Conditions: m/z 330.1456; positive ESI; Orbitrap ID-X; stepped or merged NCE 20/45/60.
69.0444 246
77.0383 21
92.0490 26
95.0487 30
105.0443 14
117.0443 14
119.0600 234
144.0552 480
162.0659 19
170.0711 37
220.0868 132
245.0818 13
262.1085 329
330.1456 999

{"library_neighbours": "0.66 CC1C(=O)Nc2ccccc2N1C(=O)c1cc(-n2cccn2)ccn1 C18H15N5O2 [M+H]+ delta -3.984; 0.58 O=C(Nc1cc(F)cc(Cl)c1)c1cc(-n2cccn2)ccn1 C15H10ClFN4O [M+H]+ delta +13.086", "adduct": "[M+H]+", "formula": "C18H15N7", "rdbe": "15", "smiles": "c1ccc(Nc2nc(Nc3ccccc3)nc(-n3cccn3)n2)cc1"}
